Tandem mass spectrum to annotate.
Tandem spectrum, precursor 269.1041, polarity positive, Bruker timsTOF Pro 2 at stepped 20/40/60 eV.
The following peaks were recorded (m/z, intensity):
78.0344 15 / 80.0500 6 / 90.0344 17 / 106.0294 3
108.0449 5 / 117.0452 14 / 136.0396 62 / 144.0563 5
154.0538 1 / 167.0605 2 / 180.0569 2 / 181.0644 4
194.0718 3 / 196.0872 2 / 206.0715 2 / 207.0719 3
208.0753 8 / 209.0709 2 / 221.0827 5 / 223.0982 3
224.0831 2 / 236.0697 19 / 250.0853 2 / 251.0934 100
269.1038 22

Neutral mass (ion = [M+H]+): 269.1041 - 1.0073 = 268.0968 Da.
Exam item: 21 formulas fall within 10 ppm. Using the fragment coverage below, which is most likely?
C11H13FN4O3 -1.3 ppm, 85%
C6H14ClFN8O +1.9 ppm, 75%
C14H12N4O2 +3.0 ppm, 99%
C14H12N4O2 is favoured by the fragmentation data (+3.0 ppm; RDBE 11).
So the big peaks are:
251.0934 C14H11N4O+, loss of water (H2O)
236.0697 C13H8N4O+, loss of CH5O
221.0827 C13H9N4+, loss of CH4O2
136.0396 C7H6NO2+, loss of C7H7N3
117.0452 C7H5N2+, loss of C7H8N2O2
108.0449 C6H6NO+, loss of C8H7N3O
90.0344 C6H4N+, loss of C8H9N3O2
80.0500 C5H6N+, loss of C9H7N3O2
78.0344 C5H4N+, loss of C9H9N3O2
Pretty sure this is COc1ncccc1C(=O)Nc1cccc2[nH]cnc12 - formula checks out as C14H12N4O2.
